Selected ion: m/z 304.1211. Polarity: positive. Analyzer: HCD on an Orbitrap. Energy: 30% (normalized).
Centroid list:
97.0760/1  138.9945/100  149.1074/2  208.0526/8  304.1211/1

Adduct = [M+H]+
Neutral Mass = 303.1138
Candidate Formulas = C16H18ClN3O (-0.1 ppm), C14H14FN5O2 (+2.2 ppm), C10H19F2NO7 (+2.9 ppm), C10H22FNO6S (-4.5 ppm); 15 CHNOPSFCl formulas within 5 ppm
Formula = C16H18ClN3O
Smiles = Cc1n[nH]c(C)c1C1CCCN1C(=O)c1ccccc1Cl
